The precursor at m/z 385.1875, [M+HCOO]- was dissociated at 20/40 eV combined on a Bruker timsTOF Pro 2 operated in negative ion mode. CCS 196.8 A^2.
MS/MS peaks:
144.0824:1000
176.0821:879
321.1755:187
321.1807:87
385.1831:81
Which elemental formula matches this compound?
C19H24N4O2
Assigned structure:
CN(C)c1ncccc1CNC(=O)N1CCc2ccccc2C1CO
